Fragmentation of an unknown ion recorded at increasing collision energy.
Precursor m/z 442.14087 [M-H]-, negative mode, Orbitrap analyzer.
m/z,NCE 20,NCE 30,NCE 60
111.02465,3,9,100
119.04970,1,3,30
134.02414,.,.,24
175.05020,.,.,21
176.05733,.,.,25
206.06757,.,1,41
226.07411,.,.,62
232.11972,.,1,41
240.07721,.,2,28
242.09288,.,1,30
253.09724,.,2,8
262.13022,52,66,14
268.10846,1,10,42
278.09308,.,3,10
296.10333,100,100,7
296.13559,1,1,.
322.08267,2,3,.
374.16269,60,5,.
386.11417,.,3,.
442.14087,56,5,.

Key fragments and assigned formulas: 296.10333 C16H14N3O3-; 278.09308 C16H12N3O2-; 268.10846 C15H14N3O2-; 242.09288 C13H12N3O2-; 240.07721 C13H10N3O2-; 175.05020 C9H7N2O2-; 134.02414 C7H4NO2-; 119.04970 C8H7O-. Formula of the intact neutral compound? C25H21N3O5. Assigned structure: CC1Oc2ccc(NC(=O)c3cccc(NC(=O)C4Cc5ccccc5O4)c3)cc2NC1=O.
